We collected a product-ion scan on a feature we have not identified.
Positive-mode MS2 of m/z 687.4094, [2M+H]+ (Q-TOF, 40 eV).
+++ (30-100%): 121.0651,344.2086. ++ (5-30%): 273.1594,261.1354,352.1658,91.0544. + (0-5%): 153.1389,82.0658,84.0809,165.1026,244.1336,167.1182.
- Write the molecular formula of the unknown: C18H25N5O2
- Proposed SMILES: COc1ccccc1CN(C)C(=O)c1nnn(C2CCNCC2)c1C
